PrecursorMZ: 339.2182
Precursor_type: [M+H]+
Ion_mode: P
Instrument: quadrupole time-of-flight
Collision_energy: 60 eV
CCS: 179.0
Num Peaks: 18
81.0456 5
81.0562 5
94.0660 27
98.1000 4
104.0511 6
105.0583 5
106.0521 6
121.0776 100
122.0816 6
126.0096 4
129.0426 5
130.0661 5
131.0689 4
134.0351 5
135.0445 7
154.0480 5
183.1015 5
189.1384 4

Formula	C20H26N4O
Name	N-(2-cyclopentyl-4,5,6,7-tetrahydro-2H-indazol-7-yl)-3-(pyridin-3-yl)propanamide
Smiles	O=C(CCc1cccnc1)NC1CCCc2cn(C3CCCC3)nc21
